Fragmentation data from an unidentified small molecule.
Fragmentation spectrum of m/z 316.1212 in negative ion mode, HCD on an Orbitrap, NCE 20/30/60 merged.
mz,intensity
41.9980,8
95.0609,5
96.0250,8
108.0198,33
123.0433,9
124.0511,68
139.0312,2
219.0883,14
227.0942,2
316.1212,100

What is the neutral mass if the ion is [M-H]-? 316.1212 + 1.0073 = 317.1285 Da.
Tolerance 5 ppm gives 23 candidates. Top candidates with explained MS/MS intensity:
C15H16FN5O2 -1.0 ppm, 100%
C10H19N7O3S +4.6 ppm, 99%
C12H17F2N5O3 -4.6 ppm, 100%
Spectrum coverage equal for C15H16FN5O2 and C12H17F2N5O3. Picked C15H16FN5O2, -1.0 ppm, RDBE 10.
With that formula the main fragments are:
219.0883 C10H11N4O2-, loss of C5H4FN
124.0511 C5H6N3O-, loss of C10H9FN2O
123.0433 C5H5N3O-, loss of C10H10FN2O
108.0198 C4H2N3O-, loss of C11H13FN2O
96.0250 C5H3FN-, loss of C10H12N4O2
Solution: N-{1-[1-(3-fluoropyridine-4-carbonyl)pyrrolidin-3-yl]-1H-pyrazol-4-yl}acetamide (C15H16FN5O2), SMILES CC(=O)Nc1cnn(C2CCN(C(=O)c3ccncc3F)C2)c1.
